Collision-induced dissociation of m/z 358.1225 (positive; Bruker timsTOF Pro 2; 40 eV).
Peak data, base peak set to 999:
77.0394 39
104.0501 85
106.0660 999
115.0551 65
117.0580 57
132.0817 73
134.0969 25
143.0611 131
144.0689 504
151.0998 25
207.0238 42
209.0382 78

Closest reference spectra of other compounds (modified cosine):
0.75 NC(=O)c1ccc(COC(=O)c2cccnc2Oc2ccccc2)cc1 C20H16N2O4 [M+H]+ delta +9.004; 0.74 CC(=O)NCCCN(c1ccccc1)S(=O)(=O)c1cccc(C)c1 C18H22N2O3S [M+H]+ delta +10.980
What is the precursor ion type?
[M+H]+
Formula:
C18H19N3O3S
Which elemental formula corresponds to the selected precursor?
C18H20N3O3S+
Key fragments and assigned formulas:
144.0689 C9H8N2+, 143.0611 C9H7N2+, 106.0660 C7H8N+
Resolved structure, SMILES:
c1ccccc1-n1cc(S(=O)(=O)N(CC(C)O)c2ccccc2)cn1
Best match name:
N-(2-hydroxypropyl)-N,1-diphenyl-1H-pyrazole-4-sulfonamide
